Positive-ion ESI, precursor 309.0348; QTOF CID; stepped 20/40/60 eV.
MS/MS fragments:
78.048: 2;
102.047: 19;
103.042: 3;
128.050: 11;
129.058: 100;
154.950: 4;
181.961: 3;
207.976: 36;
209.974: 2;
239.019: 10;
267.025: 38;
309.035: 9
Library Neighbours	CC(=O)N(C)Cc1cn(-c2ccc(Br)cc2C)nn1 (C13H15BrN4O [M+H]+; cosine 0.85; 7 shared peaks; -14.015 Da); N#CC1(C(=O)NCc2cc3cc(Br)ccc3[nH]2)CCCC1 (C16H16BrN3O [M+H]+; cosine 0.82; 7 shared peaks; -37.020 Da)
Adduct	[M+H]+
Formula	C12H13BrN4O
Fragments	267.025 C10H12BrN4+, 154.950 C6H4Br+
Groups	amide; benzene ring; aryl bromide
Smiles	CC(=O)N(C)Cc1cn(-c2ccc(Br)cc2)nn1
